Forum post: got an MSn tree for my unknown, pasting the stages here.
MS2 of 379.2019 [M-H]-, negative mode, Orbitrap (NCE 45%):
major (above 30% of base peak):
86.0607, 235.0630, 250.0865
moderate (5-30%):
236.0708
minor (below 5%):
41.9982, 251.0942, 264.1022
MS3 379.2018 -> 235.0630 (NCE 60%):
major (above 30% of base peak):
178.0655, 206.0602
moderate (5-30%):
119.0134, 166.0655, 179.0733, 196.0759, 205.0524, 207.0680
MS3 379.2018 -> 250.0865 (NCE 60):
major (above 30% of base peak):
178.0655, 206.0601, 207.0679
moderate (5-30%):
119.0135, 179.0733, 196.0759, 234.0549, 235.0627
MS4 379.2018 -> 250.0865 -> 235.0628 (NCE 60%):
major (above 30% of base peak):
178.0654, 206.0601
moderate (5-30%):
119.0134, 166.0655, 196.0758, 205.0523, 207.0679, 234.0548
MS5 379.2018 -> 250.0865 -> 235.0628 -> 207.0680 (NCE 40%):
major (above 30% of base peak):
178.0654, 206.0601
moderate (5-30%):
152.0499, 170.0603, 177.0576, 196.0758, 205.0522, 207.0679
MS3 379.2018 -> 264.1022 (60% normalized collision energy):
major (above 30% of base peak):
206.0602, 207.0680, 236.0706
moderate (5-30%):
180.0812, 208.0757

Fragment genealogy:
C23H27N2O3- -(C7H15NO)-> C16H12NO2- -(CH3)-> C15H9NO2- -(CO)-> C14H9NO-
C23H27N2O3- -(C6H13NO)-> C17H14NO2-
formula: C23H28N2O3
smiles: CCOc1ccc(C(CNC(=O)C(C)C)c2c[nH]c3ccccc23)cc1OC
